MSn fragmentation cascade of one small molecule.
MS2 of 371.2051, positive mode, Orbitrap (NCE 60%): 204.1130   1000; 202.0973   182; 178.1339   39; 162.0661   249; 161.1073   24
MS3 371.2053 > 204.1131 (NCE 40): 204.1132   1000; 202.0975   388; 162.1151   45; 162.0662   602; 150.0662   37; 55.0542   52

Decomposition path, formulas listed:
C18H26F3N4O+ -(C7H12F3N)-> C11H14N3O+
Precursor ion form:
[M+H]+
Elemental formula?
C18H25F3N4O
Q: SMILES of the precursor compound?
O=C(NCc1ccnc(N2CCCC2)c1)NC1CCC(C(F)(F)F)CC1
